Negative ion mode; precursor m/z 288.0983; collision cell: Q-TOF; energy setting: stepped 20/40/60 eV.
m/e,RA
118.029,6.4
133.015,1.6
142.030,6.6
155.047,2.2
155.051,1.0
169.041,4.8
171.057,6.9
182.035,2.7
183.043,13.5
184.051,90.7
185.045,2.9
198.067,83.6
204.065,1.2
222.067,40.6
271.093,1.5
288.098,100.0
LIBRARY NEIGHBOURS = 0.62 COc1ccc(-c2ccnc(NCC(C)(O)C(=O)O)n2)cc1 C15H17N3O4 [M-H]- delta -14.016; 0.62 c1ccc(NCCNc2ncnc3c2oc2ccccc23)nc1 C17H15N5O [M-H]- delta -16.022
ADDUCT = [M-H]-
NEUTRAL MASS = 289.1063
FORMULA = C14H15N3O4
PRECURSOR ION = C14H14N3O4-
FRAGMENTS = 222.067 C13H8N3O-; 198.067 C11H8N3O-; 184.051 C10H6N3O-; 171.057 C10H7N2O-; 169.041 C10H5N2O-
SMILES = c1cccc2oc3c(NCC(O)(CO)CO)ncnc3c12
